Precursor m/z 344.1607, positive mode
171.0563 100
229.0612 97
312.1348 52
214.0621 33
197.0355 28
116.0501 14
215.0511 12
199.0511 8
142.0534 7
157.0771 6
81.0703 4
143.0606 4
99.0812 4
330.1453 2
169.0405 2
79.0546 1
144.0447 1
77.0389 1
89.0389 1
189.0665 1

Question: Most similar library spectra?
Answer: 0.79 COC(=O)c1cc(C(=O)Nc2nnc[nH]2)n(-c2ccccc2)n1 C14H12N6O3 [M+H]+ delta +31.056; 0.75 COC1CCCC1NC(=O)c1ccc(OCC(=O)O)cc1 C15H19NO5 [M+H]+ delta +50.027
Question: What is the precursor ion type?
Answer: [M+H]+
Question: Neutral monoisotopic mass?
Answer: 343.1532
Question: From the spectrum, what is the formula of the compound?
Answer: C18H21N3O4
Question: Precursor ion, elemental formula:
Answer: C18H22N3O4+
Question: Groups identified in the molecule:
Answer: ester; amide; methoxy; benzene ring; pyrazole
Question: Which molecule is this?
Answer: methyl 5-{[1-(oxolan-2-yl)ethyl]carbamoyl}-1-phenyl-1H-pyrazole-3-carboxylate
Question: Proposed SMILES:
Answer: COC(=O)c1cc(C(=O)NC(C)C2CCCO2)n(-c2ccccc2)n1
Question: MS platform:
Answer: Bruker timsTOF Pro 2
Question: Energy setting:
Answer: 40 eV
Question: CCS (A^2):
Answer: 183.6
